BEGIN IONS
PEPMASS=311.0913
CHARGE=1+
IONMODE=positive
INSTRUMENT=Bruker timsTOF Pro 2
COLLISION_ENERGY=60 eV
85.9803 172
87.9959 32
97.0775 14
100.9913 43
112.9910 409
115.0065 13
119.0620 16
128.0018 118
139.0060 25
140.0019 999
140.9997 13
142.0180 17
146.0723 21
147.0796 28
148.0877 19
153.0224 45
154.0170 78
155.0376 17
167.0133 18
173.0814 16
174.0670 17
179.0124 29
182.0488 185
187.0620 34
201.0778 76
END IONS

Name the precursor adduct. [M+H]+
neutral_monoisotopic_mass: 310.0833
Ion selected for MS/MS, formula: C13H16ClN4O3+
Exercise: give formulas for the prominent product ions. 182.0488 C8H9ClN3+, 140.0019 C5H3ClN3+, 112.9910 C4H2ClN2+
What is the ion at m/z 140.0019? C5H3ClN3+
Proposed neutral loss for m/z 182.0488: C5H7NO3
What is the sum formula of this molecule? C13H15ClN4O3
Sum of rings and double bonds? 8
What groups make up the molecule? carboxylic acid; amide; aniline nitrogen; pyrrolidine; pyrimidine; aryl chloride
Translate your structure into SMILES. O=C(NC1(C(=O)O)CC1)c1nc(N2CCCC2)ncc1Cl
